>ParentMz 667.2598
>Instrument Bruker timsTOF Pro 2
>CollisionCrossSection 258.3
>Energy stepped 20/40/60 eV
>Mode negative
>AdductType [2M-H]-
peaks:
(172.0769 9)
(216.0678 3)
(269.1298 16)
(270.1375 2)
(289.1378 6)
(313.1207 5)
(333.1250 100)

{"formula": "C17H19FN2O4", "smiles": "O=C(O)c1ccc(NC(=O)C2CCCN(C(=O)C3CC3)C2)c(F)c1"}
